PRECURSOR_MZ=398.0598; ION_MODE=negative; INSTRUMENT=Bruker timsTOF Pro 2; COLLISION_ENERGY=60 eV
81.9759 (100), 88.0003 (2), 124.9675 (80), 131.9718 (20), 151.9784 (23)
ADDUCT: [M-H]-
FORMULA: C17H13F4N3O2S
FRAGMENTS: 151.9784 C4HF3NS-; 131.9718 C4F2NS-; 81.9759 C3NS-
GROUPS: amide, benzene ring, thiazole, trifluoromethyl, aryl fluoride
SMILES: CCC(NC(=O)c1cc(-c2ccccc2F)no1)c1nc(C(F)(F)F)cs1
